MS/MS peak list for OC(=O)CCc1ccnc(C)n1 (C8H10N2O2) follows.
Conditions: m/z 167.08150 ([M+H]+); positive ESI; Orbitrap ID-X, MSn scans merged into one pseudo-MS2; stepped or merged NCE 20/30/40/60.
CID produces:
167.08164 149
149.07088 68
121.07595 999
108.06798 23
80.04938 106
69.04462 35
67.04138 22
53.03853 203
42.03383 68
